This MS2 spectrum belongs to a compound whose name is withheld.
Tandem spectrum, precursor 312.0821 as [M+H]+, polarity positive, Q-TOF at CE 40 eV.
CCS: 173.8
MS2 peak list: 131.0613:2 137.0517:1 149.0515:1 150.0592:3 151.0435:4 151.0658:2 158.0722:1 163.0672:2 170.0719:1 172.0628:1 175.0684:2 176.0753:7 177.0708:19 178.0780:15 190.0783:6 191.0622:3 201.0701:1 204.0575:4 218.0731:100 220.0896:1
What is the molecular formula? C13H14FN3O3S. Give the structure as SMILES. CCS(=O)(=O)CC(=O)Nc1ccc(-n2cccn2)c(F)c1.
